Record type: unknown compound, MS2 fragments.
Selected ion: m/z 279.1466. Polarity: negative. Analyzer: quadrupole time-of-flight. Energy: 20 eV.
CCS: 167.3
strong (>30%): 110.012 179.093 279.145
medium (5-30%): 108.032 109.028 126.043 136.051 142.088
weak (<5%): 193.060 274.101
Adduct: [M-H]-
Formula: C13H20N4O3
Smiles: CC(C)C(O)C(=O)N1CCN(c2ccc(=O)[nH]n2)CC1
